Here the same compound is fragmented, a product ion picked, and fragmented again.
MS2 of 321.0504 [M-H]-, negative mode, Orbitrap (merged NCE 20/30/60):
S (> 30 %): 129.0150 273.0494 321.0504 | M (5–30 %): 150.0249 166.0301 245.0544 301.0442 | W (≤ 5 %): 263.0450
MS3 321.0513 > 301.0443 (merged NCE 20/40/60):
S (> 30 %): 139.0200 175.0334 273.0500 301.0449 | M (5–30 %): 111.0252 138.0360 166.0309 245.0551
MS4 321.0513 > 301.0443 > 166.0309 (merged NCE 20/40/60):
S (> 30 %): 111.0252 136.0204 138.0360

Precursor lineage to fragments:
C15H11F2N2O2S- -(FH)-> C15H10FN2O2S- -(C7H5NS)-> C8H5FNO2-
formula	C15H12F2N2O2S
smiles	Cc1sc(NC(=O)COc2ccc(F)cc2F)c(C#N)c1C
